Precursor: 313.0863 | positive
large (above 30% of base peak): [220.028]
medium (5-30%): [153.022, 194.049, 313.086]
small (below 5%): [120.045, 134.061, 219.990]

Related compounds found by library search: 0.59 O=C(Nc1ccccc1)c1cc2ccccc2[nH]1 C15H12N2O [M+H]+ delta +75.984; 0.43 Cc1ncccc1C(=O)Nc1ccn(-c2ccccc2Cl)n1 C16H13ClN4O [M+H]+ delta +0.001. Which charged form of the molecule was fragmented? [M+H]+. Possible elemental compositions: C14H18ClN2O2P (-1.3 ppm), C16H15F3OS (-1.8 ppm), C16H13ClN4O (+4.0 ppm), C15H13N4O2P (+4.5 ppm), C11H13FN6O2S (-4.6 ppm); 32 CHNOPSFCl formulas within 5 ppm. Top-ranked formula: C16H13ClN4O. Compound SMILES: n1cccc(-n2ncc(C(=O)Nc3ccccc3)c2C)c1Cl. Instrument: Orbitrap ID-X. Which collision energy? NCE 30.
